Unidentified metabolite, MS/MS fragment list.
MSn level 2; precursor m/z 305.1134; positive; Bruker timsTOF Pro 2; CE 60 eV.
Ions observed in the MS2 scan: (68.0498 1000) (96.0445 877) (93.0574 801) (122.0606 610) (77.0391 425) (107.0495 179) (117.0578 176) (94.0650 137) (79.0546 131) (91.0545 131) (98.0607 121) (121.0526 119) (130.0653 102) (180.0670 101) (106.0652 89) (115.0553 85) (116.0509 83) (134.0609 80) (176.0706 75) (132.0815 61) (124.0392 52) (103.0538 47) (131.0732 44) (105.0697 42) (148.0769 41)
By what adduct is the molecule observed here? [M+H]+. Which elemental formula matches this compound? C15H16N2O5. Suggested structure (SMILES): Cc1nc(C)c(C(=O)Nc2ccc(OCC(=O)O)cc2C)o1. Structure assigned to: 2-[4-(2,4-dimethyl-1,3-oxazole-5-amido)-3-methylphenoxy]acetic acid.
